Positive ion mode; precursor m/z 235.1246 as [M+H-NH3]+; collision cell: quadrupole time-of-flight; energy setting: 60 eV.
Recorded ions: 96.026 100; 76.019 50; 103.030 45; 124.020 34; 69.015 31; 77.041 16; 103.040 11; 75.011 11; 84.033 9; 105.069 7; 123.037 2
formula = C13H18FN3O
smiles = NCC(NC(=O)c1ccncc1F)C1CCCC1
